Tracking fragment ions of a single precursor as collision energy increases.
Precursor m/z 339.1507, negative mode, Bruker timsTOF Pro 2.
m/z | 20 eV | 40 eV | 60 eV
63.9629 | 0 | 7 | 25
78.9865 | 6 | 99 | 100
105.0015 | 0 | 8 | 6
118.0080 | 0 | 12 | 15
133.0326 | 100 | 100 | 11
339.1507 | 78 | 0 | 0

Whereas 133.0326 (C5H9O2S-) is the most intense fragment under gentle conditions, 78.9865 (CH3O2S-) prevails under harsh ones.
adduct: [M-H]-
formula: C15H24N4O3S
name: 1-methanesulfonyl-N-[1-(1-methyl-1H-pyrazol-5-yl)piperidin-3-yl]cyclobutane-1-carboxamide
smiles: Cn1nccc1N1CCCC(NC(=O)C2(S(C)(=O)=O)CCC2)C1
